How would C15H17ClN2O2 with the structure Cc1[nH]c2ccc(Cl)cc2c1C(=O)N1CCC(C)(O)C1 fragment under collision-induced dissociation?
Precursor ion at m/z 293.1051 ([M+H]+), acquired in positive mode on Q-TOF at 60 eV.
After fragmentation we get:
+++ (above 30% of base peak)	101.039 102.046 128.050 [C9H6N+] 129.057 [C9H7N+] 164.026 [C9H7ClN+] 192.021 [C10H7ClNO+]
++ (5-30%)	84.081 [C5H10N+] 137.016
Collision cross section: 168.5
